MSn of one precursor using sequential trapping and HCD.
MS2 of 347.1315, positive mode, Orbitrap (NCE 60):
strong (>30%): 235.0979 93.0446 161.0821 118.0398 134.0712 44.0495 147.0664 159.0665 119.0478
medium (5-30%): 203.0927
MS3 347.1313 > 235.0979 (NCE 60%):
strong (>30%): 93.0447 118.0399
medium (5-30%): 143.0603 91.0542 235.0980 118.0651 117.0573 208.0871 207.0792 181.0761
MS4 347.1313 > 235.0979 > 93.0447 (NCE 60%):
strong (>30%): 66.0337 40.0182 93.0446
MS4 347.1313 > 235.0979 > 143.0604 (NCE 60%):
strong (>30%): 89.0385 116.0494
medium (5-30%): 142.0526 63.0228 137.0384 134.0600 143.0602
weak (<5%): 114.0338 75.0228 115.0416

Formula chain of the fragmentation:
C17H17F2N4O2+ -(C3H6F2O2)-> C14H11N4+
ADDUCT	[M+H]+
FORMULA	C17H16F2N4O2
SMILES	FC(F)Oc1cccc(C2CN(c3ncnc4[nH]ccc34)CCO2)c1
